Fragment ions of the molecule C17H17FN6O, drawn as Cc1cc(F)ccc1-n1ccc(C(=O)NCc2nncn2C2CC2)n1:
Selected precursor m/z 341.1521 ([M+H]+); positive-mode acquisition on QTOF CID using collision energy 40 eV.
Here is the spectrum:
**weak (up to 5%)** 148.0563 / 175.0674 [C10H8FN2+]
**medium (5 to 30%)** 122.0719 / 160.0437 [C9H5FN2+]
**strong (over 30%)** 203.0623 [C11H8FN2O+]
